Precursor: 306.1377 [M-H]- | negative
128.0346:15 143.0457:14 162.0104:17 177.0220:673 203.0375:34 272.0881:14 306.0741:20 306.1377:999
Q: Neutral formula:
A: C16H22ClN3O
Q: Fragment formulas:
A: 203.0375 C11H8ClN2-, 177.0220 C9H6ClN2-
Q: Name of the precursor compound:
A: Cletoquine
Q: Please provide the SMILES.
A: CC(CCCNCCO)Nc1ccnc2cc(Cl)ccc12
Q: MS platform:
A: Orbitrap ID-X
Q: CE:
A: NCE 20/45/60 merged
